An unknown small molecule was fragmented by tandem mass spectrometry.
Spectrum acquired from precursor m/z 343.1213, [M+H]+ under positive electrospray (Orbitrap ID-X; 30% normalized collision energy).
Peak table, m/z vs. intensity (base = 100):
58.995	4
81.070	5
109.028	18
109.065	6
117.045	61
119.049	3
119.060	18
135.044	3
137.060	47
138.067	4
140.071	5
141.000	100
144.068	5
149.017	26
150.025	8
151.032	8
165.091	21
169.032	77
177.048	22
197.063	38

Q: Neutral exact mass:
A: 342.1150
Q: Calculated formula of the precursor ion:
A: C17H19N4O2S+
Q: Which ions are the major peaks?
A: 197.063 C10H13O2S+, 169.032 C8H9O2S+, 165.091 C10H13O2+, 138.067 C8H10O2+, 137.060 C8H9O2+, 109.065 C7H9O+, 109.028 C6H5O2+, 81.070 C6H9+
Q: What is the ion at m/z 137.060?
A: C8H9O2+
Q: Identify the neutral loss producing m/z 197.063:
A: C7H6N4
Q: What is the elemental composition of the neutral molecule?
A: C17H18N4O2S
Q: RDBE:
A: 11
Q: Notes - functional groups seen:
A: thioether, benzene ring
Q: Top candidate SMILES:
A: CCOc1ccc(OCCSc2nnnn2-c2ccccc2)cc1
